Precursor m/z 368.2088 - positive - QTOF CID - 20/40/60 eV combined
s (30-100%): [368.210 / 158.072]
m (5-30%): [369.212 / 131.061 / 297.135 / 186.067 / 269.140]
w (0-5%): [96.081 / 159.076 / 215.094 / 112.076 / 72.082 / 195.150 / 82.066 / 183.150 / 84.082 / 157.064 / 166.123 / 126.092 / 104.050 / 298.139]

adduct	[M+H]+
neutral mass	367.2008
candidate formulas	C17H26FN5O3 (-1.2 ppm), C11H27FN9O2P (+1.6 ppm), C20H25N5O2 (+1.9 ppm), C16H30FNO7 (+2.4 ppm), C15H25F4N5O (+5.4 ppm); 35 CHNOPSFCl formulas within 10 ppm
formula	C20H25N5O2
fragments	297.135 C16H17N4O2+, 186.067 C10H8N3O+, 158.072 C9H8N3+
groups	amide; pyridine; piperidine; pyrrolidine; pyrazole
smiles	O=C(Cn1nccc1-c1ccncc1)N1CCC(C(=O)N2CCCC2)CC1
